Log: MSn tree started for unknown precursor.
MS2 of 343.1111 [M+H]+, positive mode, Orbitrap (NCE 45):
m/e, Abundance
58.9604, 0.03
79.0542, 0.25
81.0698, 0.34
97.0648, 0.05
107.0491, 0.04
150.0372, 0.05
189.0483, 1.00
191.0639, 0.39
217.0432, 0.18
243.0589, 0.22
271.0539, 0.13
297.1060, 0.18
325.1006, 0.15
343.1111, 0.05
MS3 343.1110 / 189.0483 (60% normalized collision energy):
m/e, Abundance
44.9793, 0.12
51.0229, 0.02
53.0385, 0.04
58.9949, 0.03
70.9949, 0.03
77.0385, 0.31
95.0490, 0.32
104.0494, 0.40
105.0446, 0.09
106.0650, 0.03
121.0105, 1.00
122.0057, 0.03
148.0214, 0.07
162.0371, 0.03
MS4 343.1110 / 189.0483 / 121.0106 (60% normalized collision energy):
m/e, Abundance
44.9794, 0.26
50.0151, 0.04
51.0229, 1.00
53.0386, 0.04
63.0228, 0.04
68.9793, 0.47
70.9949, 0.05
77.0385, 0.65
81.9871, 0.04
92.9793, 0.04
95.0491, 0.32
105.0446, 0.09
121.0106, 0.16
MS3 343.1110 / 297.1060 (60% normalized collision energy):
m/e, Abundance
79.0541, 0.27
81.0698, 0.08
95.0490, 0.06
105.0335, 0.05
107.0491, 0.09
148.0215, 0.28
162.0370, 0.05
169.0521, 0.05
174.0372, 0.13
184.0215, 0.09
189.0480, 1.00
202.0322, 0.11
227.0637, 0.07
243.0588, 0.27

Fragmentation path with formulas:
C18H19N2O3S+, minus C8H10O3 gives C10H9N2S+
C18H19N2O3S+, minus CH2O2 gives C17H17N2OS+
formula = C18H18N2O3S
smiles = Cc1nc(-c2ccc(NC(=O)C3CC=CCC3C(=O)O)cc2)cs1
